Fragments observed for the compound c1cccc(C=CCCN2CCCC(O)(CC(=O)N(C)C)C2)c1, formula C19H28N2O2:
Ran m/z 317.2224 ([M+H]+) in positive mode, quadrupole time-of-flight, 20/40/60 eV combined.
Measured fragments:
strong (>30%): 317.223 299.213 226.160 131.087 91.055
medium (5-30%): 254.155 129.071 116.063
Ion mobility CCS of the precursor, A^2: 180.2
